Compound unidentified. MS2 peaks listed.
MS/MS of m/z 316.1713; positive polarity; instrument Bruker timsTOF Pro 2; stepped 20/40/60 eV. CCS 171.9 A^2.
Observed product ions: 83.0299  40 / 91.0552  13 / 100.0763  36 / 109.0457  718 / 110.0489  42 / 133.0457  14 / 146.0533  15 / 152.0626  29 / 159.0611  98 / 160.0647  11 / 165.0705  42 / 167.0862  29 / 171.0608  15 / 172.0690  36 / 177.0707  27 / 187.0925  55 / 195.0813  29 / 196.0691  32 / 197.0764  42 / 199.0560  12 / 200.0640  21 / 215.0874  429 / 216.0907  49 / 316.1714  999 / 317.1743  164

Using [M+H]+, the arithmetic 316.1713 - 1.0073 gives 315.1640 Da for M.
We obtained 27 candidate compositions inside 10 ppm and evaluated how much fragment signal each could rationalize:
C12H22FN7S -0.4 ppm, 50%
C19H22FNO2 +1.8 ppm, 85%
C14H23ClFN5 +4.5 ppm, 67%
C12H19F2N7O +6.7 ppm, 84%
Best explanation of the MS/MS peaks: C19H22FNO2 (+1.8 ppm, RDBE 9).
Major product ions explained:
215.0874 C14H12FO+, loss of C5H11NO
197.0764 C14H10F+, loss of C5H13NO2
187.0925 C13H12F+, loss of C6H11NO2
172.0690 C12H9F+, loss of C7H14NO2
109.0457 C7H6F+, loss of C12H17NO2; fluorobenzyl
Taken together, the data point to C1(CO)CCCN1Cc1cccc(OCc2ccccc2F)c1 (C19H22FNO2).
